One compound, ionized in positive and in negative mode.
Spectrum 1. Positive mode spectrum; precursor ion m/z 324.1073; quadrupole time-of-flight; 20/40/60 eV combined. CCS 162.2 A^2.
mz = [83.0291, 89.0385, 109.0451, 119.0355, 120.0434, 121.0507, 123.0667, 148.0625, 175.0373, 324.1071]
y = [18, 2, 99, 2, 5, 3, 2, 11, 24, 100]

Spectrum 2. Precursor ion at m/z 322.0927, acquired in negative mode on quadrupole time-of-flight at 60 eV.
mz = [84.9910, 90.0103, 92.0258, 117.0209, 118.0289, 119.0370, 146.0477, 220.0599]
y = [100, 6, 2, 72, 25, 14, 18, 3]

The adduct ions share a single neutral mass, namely 323.1000 from 324.1073 as [M+H]+; 323.1000 from 322.0927 as [M-H]-.
formula: C14H12F3N5O
fragments: from the [M-H]- precursor, 146.0477 C6H4N5-, 117.0209 C5HN4-, 84.9910 CF3O-
smiles: CN(Cc1ccccc1OC(F)(F)F)c1ncnc2nc[nH]c12
